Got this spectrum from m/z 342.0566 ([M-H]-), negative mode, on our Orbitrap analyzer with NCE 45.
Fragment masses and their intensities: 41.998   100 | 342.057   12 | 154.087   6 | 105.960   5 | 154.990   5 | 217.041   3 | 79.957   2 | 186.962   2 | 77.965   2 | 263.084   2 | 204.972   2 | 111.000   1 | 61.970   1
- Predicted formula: C15H18ClNO4S
- Output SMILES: CC1(C(=O)NS(=O)(=O)Cc2cccc(Cl)c2)CC2CCC1O2
